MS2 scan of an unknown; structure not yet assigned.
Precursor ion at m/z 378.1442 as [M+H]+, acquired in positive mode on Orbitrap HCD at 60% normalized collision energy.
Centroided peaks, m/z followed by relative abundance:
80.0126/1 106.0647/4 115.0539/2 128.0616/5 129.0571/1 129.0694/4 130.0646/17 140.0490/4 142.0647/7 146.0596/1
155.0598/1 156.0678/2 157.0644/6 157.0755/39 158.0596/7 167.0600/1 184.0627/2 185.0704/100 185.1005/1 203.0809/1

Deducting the [M+H]+ adduct from the precursor gives 378.1442 - 1.0073 = 377.1369 Da.
At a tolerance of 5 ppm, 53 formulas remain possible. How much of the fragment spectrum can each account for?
C16H20ClN7O2 +0.6 ppm, 99%
C15H20N7O3P +1.1 ppm, 99%
C21H19N3O4 -1.7 ppm, 99%
Tied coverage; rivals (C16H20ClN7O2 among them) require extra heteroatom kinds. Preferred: C21H19N3O4, -1.7 ppm, RDBE 14.
Identify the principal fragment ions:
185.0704 C11H9N2O+, loss of C10H11NO3
158.0596 C10H8NO+, loss of C11H12N2O3
157.0755 C10H9N2+, loss of C11H11NO4
142.0647 C10H8N+, loss of C11H12N2O4
130.0646 C9H8N+, loss of C12H12N2O4
So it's O=C(Cn1nc(-c2ccccc2)ccc1=O)NC(Cc1ccccc1)C(=O)O, which fits C21H19N3O4.
Isomers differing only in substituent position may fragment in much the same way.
